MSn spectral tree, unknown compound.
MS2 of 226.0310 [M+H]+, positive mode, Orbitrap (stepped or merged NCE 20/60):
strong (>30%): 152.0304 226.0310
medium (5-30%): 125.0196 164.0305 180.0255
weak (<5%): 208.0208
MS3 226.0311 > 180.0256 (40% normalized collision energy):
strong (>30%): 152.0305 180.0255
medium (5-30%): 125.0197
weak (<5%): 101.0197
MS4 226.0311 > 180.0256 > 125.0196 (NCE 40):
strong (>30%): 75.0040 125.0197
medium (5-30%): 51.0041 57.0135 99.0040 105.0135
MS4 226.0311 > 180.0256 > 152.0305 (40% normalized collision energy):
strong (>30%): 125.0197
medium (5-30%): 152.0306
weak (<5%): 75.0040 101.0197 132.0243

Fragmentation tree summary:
C10H6F2NO3+ -(CH2O2)-> C9H4F2NO+ -(C2HNO)-> C7H3F2+
C10H6F2NO3+ -(CH2O2)-> C9H4F2NO+ -(CO)-> C8H4F2N+
- Write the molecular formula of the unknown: C10H5F2NO3
- What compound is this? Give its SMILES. O=C(O)c1c[nH]c2cc(F)c(F)cc2c1=O
- Which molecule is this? 6,7-difluoro-4-oxo-1,4-dihydroquinoline-3-carboxylic acid
